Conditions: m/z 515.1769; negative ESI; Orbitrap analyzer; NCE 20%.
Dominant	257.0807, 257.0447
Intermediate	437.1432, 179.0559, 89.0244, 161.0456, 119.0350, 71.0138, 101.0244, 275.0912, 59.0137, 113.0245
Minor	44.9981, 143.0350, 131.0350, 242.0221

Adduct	[M+HCOO]-
Candidate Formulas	C22H30O11 (-0.2 ppm), C15H27F5N4O7 (-2.8 ppm), C19H31ClN8S2 (-3.1 ppm); 136 CHNOPSFCl formulas within 5 ppm
Formula	C22H30O11
Diagnostic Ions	113.0245 = hexuronic-acid or hexose ring fragment; 59.0137 = acetate or sugar cross-ring ion
Rdbe	8
Class	Fatty Acyls / Fatty acyl glycosides
Smiles	COc1cc2oc(=O)ccc2c(OC)c1CC(O)C(C)(C)OC1OC(CO)C(O)C(O)C1O
Reported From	Toddalia asiatica
